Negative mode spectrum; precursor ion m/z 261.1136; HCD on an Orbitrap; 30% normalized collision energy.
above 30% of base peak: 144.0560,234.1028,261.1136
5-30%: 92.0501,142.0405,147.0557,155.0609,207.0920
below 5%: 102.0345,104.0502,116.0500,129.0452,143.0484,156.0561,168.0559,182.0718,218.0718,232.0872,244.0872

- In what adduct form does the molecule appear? [M-H]-
- Which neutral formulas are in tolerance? C15H18O4 (+1.4 ppm), C13H20F2OS (+2.2 ppm), C8H15F5N4 (-3.1 ppm), C16H14N4 (-3.7 ppm), C10H19ClN4O2 (+4.7 ppm); 7 CHNOPSFCl formulas within 5 ppm
- What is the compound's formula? C16H14N4
- Give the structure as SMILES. c1cncc(C2CC2Nc2ncnc3ccccc23)c1
